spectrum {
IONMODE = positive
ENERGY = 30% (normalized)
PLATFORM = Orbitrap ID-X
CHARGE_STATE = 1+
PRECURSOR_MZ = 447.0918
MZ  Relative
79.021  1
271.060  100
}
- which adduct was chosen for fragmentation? [M+H]+
- So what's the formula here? C21H18O11
- What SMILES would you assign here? c1ccc(-c2cc(=O)c3c(O)c(O)c(OC4OC(C(=O)O)C(O)C(O)C4O)cc3o2)cc1
- Known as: Baicalin
